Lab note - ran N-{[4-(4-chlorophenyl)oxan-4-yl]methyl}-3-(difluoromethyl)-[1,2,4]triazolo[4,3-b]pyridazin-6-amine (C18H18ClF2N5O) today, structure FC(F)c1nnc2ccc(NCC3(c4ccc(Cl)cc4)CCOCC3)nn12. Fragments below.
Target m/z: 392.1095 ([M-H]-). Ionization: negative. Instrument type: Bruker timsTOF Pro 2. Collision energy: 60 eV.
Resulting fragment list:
149.027 100 C6H2FN4-
169.033 28 C6H3F2N4-
77.013 5
174.060 4
170.042 3
121.020 3
